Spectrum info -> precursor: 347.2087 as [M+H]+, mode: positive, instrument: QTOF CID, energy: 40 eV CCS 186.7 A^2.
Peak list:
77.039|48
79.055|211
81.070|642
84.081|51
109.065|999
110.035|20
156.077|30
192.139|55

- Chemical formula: C18H26N4O3
- Best-matching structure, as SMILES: CCOC(=O)c1c[nH]n(C2CCN(C(=O)C3=CCCCC3)CC2)c1=N
